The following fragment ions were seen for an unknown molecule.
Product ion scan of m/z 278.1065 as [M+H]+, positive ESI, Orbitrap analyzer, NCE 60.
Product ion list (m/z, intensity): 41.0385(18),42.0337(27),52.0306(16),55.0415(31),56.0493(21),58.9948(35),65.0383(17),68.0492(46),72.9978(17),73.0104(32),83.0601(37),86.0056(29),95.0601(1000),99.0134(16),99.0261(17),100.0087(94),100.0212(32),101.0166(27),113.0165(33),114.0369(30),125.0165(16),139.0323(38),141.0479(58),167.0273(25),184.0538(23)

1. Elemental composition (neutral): C12H15N5OS
2. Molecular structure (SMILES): Cn1nccc1CNC(=O)c1cnc(NC2CC2)s1
